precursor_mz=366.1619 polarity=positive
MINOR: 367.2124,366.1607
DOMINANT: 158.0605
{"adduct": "[M+H]+", "neutral_mass": "365.1540", "formula": "C21H20FN3O2", "rdbe": "13", "groups": "amide, lactam, benzene ring, indole, aryl fluoride", "smiles": "Cc1[nH]c2ccccc2c1C(=O)NC1CCN(Cc2ccc(F)cc2)C1=O", "instrument": "Bruker timsTOF Pro 2", "collision_energy": "20 eV", "ccs": "191.0"}
